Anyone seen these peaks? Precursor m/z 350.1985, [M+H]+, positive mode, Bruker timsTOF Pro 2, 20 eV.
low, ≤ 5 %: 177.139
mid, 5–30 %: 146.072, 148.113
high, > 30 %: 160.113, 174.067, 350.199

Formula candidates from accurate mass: C20H23N5O (+2.8 ppm), C12H27F4N5S (-3.2 ppm), C17H29F2NO2S (+7.2 ppm); 27 CHNOPSFCl formulas within 10 ppm. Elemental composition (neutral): C20H23N5O. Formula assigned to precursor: C20H24N5O+. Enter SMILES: CN(CC(=O)NCc1ccccc1N1CCCC1)c1ccc(C#N)cn1.
